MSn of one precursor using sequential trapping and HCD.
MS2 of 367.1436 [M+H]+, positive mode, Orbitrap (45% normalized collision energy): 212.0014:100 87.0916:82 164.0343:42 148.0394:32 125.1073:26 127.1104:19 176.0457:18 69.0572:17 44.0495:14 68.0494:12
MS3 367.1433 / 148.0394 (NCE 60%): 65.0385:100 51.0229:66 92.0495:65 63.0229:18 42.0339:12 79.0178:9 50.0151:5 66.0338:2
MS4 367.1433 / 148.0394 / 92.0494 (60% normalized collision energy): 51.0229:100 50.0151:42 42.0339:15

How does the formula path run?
C16H23N4O4S+, minus C8H17N3O2S gives C8H6NO2+, minus C2O2 gives C6H6N+
1. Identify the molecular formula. C16H22N4O4S
2. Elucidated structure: Cn1c(=O)oc2cc(S(=O)(=O)N3CCC(N4CCNCC4)C3)ccc21
